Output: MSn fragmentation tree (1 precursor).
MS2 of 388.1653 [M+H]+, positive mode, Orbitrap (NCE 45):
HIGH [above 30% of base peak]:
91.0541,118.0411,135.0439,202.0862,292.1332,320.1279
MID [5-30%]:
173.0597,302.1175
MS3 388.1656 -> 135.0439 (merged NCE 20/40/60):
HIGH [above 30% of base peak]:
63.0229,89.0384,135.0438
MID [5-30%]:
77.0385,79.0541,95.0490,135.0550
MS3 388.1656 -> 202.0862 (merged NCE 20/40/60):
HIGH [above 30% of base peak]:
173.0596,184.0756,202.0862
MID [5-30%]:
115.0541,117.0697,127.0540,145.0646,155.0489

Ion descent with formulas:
C23H22N3O3+ -(C15H15N3O)-> C8H7O2+
C23H22N3O3+ -(C11H10N2O)-> C12H12NO2+
FORMULA: C23H21N3O3
SMILES: O=C1OC2(CCCN(C(=O)c3ccc(Cn4ccnc4)cc3)C2)c2ccccc21
